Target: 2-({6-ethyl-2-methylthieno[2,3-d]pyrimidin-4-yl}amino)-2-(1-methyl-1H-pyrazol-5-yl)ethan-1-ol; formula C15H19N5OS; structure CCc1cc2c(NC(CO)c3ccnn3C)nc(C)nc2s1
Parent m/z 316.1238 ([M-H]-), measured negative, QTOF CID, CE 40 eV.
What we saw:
81.0458 23 C4H5N2-
136.0231 24
150.0259 29 C7H6N2S-
176.0290 25 C8H6N3S-
177.0493 29 C9H9N2S-
191.0629 17
192.0607 31 C9H10N3S-
202.0450 17 C10H8N3S-
204.0605 24 C10H10N3S-
232.0917 18
271.0898 7
286.1135 100 C14H16N5S-
